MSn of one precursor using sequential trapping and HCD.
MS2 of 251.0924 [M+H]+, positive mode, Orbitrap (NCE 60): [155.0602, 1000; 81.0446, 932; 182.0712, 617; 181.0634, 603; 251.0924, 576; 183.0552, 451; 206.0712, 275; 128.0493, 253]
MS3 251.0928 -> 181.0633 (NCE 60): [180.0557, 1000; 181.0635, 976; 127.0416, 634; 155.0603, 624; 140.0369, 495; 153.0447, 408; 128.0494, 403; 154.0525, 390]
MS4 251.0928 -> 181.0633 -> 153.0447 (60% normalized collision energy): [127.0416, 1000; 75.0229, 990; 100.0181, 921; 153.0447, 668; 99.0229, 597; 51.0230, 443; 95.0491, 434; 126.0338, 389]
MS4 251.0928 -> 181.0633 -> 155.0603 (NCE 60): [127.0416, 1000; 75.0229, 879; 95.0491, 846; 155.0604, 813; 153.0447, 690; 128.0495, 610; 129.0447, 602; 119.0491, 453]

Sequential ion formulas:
C14H11N4O+ -(C3H4NO)-> C11H7N3+ -(CH2N)-> C10H5N2+
C14H11N4O+ -(C3H4NO)-> C11H7N3+ -(CN)-> C10H7N2+
1. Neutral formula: C14H10N4O
2. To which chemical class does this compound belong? Organoheterocyclic compounds > Pyridines and derivatives > Bipyridines and oligopyridines
3. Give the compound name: Olprinone
4. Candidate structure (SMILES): Cc1[nH]c(=O)c(C#N)cc1-c1ccc2nccn2c1
